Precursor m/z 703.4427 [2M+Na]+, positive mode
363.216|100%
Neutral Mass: 340.2263
Formula: C20H28N4O
Instrument: Bruker timsTOF Pro 2
Collision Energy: stepped 20/40/60 eV
Ccs: 273.3
